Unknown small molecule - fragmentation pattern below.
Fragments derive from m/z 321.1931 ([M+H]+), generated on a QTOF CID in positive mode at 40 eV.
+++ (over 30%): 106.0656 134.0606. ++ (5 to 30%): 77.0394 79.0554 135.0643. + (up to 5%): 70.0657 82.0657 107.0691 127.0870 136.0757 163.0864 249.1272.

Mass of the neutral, [M+H]+ basis: 321.1931 - 1.0073 = 320.1858 Da
Taking C16H24N4O3 from the 19 candidates at 10 ppm (+3.1 ppm error, RDBE 7).
Proposed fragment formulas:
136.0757 C8H10NO+, loss of C8H15N3O2
134.0606 C8H8NO+, loss of C8H17N3O2
127.0870 C6H11N2O+, loss of C10H14N2O2
106.0656 C7H8N+, loss of C9H17N3O3
77.0394 C6H5+, loss of C10H20N4O3
Observed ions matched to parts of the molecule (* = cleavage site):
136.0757 *C(=O)c1ccc(C)nc1C
134.0606 *C(=O)c1ccc(C)nc1C
106.0656 *c1ccc(C)nc1C
Note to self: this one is Cc1ccc(C(=O)N2CCOC(CN(C)CC(N)=O)C2)c(C)n1, C16H24N4O3.
